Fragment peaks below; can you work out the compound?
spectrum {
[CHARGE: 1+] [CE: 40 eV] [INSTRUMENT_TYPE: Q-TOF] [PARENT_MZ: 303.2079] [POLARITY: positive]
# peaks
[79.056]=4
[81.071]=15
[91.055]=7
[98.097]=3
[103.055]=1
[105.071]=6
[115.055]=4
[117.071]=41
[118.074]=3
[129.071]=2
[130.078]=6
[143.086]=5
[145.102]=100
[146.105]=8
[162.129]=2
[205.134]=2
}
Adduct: [M+H]+
Neutral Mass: 302.1994
Precursor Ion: C18H27N2O2+
Fragments: 145.102 C11H13+, 130.078 C10H10+, 117.071 C9H9+, 91.055 C7H7+, 81.071 C6H9+
Diagnostic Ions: 91.055 = benzyl/tropylium
Formula: C18H26N2O2
Rdbe: 7
Groups: alcohol; urea; benzene ring
Smiles: O=C(NCCC1Cc2ccccc2C1)NC1CCC(O)CC1
